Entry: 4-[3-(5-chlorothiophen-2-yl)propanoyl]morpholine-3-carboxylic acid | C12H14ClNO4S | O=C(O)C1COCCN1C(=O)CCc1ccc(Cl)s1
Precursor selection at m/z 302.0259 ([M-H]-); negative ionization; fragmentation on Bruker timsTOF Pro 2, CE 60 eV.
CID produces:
high (> 30 %): 109.011 [C6H5S-] 116.956 [C4H2ClS-] | mid (5–30 %): 80.979 [C4HS-] 134.990 [C7H3OS-] 93.988 [C5H2S-] 130.050 [C5H8NO3-] | low (≤ 5 %): 135.026 134.986
